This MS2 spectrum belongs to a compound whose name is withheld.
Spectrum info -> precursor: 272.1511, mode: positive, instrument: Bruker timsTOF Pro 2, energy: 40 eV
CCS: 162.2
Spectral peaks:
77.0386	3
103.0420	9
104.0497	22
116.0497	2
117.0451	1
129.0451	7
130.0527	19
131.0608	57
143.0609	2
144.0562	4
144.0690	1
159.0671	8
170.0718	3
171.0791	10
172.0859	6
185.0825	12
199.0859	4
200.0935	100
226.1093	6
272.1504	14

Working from [M+H]+: M = 272.1511 - 1.0073 = 271.1438 Da.
10 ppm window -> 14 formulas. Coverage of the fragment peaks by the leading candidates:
C14H17N5O +1.9 ppm, 97%
C11H18FN5O2 -2.3 ppm, 19%
C10H22FNO6 +2.6 ppm, 44%
C9H17F4N5 +6.7 ppm, 52%
Fragment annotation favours C14H17N5O, with a +1.9 ppm error and RDBE of 9.
Annotated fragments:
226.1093 C12H12N5+, loss of C2H6O
200.0935 C10H10N5+, loss of C4H8O
185.0825 C10H9N4+, loss of C4H9NO
The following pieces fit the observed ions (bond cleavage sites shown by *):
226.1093 *C(C)Nc1nn2c(C)nnc2c2ccccc12
200.0935 *Nc1nn2c(C)nnc2c2ccccc12
185.0825 *c1nn2c(C)nnc2c2ccccc12
In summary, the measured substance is Cc1nnc2c3ccccc3c(NC(C)CCO)nn12, of composition C14H17N5O.
Mirror-image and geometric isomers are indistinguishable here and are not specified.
